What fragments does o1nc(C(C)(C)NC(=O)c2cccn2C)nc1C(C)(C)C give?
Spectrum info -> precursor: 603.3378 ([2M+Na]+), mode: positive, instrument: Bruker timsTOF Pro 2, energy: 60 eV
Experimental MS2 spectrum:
peaks = {63.0658: 5, 108.0445: (36, "C6H6NO+"), 159.1194: 6, 313.1640: (100, "C15H22N4NaO2+")}
CCS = 244.8
